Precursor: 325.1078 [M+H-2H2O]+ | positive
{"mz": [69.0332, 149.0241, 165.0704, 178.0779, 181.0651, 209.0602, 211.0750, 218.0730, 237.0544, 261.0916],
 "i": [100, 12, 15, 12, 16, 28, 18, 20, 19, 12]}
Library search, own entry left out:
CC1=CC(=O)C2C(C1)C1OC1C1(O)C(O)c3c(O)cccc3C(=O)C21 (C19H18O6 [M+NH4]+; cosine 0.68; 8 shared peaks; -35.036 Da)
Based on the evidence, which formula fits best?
C19H20O7
Assign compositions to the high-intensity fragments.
237.0544 C15H9O3+; 149.0241 C8H5O3+; 69.0332 C4H5O+
Structure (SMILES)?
CC1CC(=O)C2C(O)(C1)CC(O)C13OC21C(=O)c1cccc(O)c1C3O
Instrument:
Orbitrap ID-X
Collision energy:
NCE 60
